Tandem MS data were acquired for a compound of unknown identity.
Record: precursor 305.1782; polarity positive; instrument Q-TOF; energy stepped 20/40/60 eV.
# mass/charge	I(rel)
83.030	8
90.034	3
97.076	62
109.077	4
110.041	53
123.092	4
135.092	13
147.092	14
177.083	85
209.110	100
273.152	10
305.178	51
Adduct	[M+H]+
Neutral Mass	304.1699
Precursor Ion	C16H22FN4O+
Fragments	273.152 C15H18FN4+, 209.110 C11H14FN2O+, 177.083 C10H10FN2+, 110.041 C6H5FN+, 97.076 C5H9N2+
Neutral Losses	CH4O (methanol) to 273.152
Formula	C16H21FN4O
Rdbe	8
Groups	methoxy, tertiary amine, pyridine, pyrrolidine, imidazole, aryl fluoride
Smiles	n1c(C2CC(OC)CN2Cc2ccncc2F)[nH]c(C)c1C
Name	4-{[(2S,4R)-2-(4,5-dimethyl-1H-imidazol-2-yl)-4-methoxypyrrolidin-1-yl]methyl}-3-fluoropyridine
